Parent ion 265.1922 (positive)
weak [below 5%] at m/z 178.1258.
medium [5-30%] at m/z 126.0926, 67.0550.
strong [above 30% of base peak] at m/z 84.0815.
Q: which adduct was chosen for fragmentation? [M+H]+. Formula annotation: C15H24N2O2. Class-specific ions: 84.0815 = tetrahydropyridinium (piperidine type). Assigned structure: CCNC(=O)CC1CCCCN1C(=O)C1CC=CC1. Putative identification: 2-[1-(cyclopent-3-ene-1-carbonyl)piperidin-2-yl]-N-ethylacetamide. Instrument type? Bruker timsTOF Pro 2. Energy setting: 40 eV. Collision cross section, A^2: 163.5.
